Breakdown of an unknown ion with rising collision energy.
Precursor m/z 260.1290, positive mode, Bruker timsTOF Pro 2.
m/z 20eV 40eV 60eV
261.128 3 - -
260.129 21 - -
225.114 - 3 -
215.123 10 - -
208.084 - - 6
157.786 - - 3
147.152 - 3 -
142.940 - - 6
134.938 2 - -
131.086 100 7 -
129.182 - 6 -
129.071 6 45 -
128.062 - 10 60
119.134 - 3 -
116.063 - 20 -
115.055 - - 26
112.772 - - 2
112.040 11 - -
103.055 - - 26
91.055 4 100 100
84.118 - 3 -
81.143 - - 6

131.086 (C10H11+) is most intense at low collision energy but is overtaken by 91.055 (C7H7+) at high collision energy.
Question: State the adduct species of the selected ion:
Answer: [M+H]+
Question: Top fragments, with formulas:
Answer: 131.086 C10H11+; 128.062 C10H8+; 116.063 C9H8+; 115.055 C9H7+; 112.040 C5H6NO2+; 103.055 C8H7+; 91.055 C7H7+
Question: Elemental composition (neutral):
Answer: C15H17NO3
Question: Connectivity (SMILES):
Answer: C1(C(=O)O)CC1C(=O)NC1CC(c2ccccc2)C1
